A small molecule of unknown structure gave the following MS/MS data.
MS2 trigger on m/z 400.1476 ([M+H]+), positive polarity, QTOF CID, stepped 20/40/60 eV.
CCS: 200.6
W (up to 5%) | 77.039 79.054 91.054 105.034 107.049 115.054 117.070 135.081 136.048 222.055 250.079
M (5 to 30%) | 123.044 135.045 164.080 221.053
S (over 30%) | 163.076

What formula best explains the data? C21H19F2N3O3
Output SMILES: Cc1cc(C(=O)NCc2ccc3c(c2)OCCCO3)nn1-c1c(F)cccc1F
So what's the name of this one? 1-(2,6-difluorophenyl)-N-[(3,4-dihydro-2H-1,5-benzodioxepin-7-yl)methyl]-5-methyl-1H-pyrazole-3-carboxamide
